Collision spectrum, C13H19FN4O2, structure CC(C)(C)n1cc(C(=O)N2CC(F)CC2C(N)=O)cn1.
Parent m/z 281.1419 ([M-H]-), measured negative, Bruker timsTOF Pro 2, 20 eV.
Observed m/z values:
high: 261.1365
mid: 166.0981 123.0923 281.1438
low: 218.1296 137.0350
